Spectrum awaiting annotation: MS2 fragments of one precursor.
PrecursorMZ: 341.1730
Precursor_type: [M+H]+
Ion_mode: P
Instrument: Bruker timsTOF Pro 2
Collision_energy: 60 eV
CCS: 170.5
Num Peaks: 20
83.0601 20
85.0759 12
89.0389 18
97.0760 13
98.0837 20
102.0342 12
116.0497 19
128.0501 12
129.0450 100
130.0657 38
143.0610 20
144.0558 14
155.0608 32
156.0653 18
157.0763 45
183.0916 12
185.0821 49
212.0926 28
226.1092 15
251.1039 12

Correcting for [M+H]+, the parent compound comes out at 341.1730 - 1.0073 = 340.1657 Da.
Mass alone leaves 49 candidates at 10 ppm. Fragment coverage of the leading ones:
C15H25N4O3P -2.1 ppm, 82%
C17H20N6O2 +2.8 ppm, 100%
C14H24N6O2S -7.1 ppm, 83%
C12H18F2N10 -7.9 ppm, 88%
Best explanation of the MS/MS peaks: C17H20N6O2 (+2.8 ppm, RDBE 11).
Fragment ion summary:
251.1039 C13H11N6+, loss of C4H10O2
226.1092 C12H12N5+, loss of C5H9NO2
212.0926 C11H10N5+, loss of C6H11NO2
185.0821 C10H9N4+, loss of C7H12N2O2
98.0837 C5H10N2+, loss of C12H11N4O2
97.0760 C5H9N2+, loss of C12H12N4O2
85.0759 C4H9N2+, loss of C13H12N4O2
83.0601 C4H7N2+, loss of C13H14N4O2
Explained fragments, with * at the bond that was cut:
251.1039 *c1nnc2c3ccccc3c(N3CCN(*)CC3)nn12
185.0821 *c1nn2c(C)nnc2c2ccccc12
85.0759 *N1CCN(*)CC1
83.0601 *N1CCN(*)CC1
Solution: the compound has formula C17H20N6O2 and SMILES C(OC)C(=O)N1CCN(c2nn3c(C)nnc3c3ccccc23)CC1.
